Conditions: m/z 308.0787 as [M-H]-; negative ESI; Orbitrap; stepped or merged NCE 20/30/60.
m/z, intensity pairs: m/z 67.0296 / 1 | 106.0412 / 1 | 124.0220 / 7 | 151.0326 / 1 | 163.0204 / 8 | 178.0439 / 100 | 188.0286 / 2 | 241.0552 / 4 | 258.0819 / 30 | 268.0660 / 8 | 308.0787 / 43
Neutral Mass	309.0860
Candidate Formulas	C13H13F2N5S (0.0 ppm), C10H12ClN9O (+2.1 ppm), C10H20ClN5S2 (+3.6 ppm); 26 CHNOPSFCl formulas within 5 ppm
Formula	C13H13F2N5S
Smiles	Cc1sc2ncnc(NCc3nccn3C(F)F)c2c1C
